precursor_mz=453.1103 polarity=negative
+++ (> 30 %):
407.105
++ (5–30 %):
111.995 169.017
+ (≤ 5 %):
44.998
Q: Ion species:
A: [M+HCOO]-
Q: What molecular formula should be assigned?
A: C19H22Cl2N4O2
Q: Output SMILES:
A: CC(C)CC(CN(C)C(=O)c1ccncc1Cl)NC(=O)c1ccncc1Cl
Q: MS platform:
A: Orbitrap ID-X
Q: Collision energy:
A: stepped or merged NCE 15/20/60
